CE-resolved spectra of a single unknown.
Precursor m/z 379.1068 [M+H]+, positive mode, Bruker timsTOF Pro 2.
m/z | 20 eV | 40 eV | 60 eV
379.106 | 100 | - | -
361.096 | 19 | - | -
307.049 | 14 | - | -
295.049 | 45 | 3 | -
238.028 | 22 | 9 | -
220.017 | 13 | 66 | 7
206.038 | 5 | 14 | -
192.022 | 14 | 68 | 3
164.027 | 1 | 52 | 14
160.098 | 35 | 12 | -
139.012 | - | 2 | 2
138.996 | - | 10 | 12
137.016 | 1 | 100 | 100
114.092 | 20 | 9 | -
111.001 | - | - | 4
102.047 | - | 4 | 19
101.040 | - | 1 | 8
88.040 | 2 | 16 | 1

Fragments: 361.096 C18H18ClN2O4+, 307.049 C14H12ClN2O4+, 295.049 C13H12ClN2O4+, 220.017 C11H7ClNO2+, 192.022 C10H7ClNO+, 164.027 C9H7ClN+, 160.098 C7H14NO3+, 114.092 C6H12NO+
Formula: C18H19ClN2O5
Smiles: O=C(O)CN(C(=O)Cc1coc(-c2ccc(Cl)cc2)n1)C1CCOCC1
